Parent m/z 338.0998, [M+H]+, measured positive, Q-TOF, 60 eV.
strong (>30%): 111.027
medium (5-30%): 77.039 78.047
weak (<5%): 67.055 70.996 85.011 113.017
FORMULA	C15H19N3O2S2
PRECURSOR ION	C15H20N3O2S2+
FRAGMENTS	111.027 C6H7S+
RDBE	8
SMILES	Cc1csc(CNC(=O)Cc2csc(NC(=O)C(C)C)n2)c1
